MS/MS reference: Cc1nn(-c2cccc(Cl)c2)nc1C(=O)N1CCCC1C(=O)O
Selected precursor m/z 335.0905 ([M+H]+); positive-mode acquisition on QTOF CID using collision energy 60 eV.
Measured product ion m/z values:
151.006	100
111.000	80	C6H4Cl+
220.028	61	C10H7ClN3O+
99.000	46
123.996	34
115.030	23
123.000	13
137.016	13
101.039	8
102.047	7
75.023	6	C6H3+
139.007	5
156.058	5
164.027	4
128.050	3
88.019	3
179.001	2
72.984	2
